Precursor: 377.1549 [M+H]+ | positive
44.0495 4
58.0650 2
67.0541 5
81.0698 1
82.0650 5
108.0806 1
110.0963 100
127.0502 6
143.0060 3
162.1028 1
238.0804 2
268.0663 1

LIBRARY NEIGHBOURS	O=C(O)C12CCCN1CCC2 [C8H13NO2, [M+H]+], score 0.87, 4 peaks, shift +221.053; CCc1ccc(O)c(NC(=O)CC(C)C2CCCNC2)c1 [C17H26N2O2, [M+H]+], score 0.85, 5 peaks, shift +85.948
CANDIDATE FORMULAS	C16H23ClF2N4O2 (-0.4 ppm), C11H24Cl2F2N8 (+1.9 ppm), C19H22ClFN4O (+2.7 ppm); 52 CHNOPSFCl formulas within 5 ppm
FORMULA	C19H22ClFN4O
FRAGMENTS	143.0060 C7H5ClF+, 110.0963 C7H12N+, 82.0650 C5H8N+, 67.0541 C5H7+, 44.0495 C2H6N+
CLASS	Carboxylic acids and derivatives / Carboxylic acid derivatives
SMILES	CN1CC2C(C1)C2CN(Cc1ccc(F)c(Cl)c1)C(=O)c1cn(C)cn1
INSTRUMENT	Orbitrap ID-X
COLLISION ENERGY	NCE 30
